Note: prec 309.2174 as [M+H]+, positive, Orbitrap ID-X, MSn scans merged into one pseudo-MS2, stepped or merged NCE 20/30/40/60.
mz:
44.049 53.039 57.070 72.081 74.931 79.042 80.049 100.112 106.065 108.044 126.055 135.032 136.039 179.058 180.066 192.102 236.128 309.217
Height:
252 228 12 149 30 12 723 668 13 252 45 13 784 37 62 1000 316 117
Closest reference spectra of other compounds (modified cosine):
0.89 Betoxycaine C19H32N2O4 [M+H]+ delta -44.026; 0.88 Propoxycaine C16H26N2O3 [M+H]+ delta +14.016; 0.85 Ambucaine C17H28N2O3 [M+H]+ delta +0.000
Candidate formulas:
C17H28N2O3 (+0.4 ppm), C10H28N8OS (-1.8 ppm), C12H29ClN6O (+3.2 ppm), C14H29FN2O4 (-3.3 ppm), C15H33O4P (-4.9 ppm); 7 CHNOPSFCl formulas within 5 ppm
Provide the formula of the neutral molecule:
C17H28N2O3
Proposed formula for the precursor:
C17H29N2O3+
So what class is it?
Benzenoids > Benzene and substituted derivatives > Benzoic acids and derivatives
Compound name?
Oxybuprocaine
Elucidated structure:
CCCCOc1cc(C(=O)OCCN(CC)CC)ccc1N
